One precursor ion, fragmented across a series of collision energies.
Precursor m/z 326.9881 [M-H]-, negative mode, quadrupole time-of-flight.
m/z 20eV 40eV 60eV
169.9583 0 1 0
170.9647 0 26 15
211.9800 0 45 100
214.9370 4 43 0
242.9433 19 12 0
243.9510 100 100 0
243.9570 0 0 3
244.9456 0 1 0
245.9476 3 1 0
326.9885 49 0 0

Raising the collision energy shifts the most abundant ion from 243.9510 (C8H4Cl2N3S-) to 211.9800 (C8H4Cl2N3-).
formula	C12H10Cl2N4OS
smiles	O=C1NCCC1Sc1n[nH]c(-c2cc(Cl)cc(Cl)c2)n1
name	3-{[5-(3,5-dichlorophenyl)-1H-1,2,4-triazol-3-yl]sulfanyl}pyrrolidin-2-one
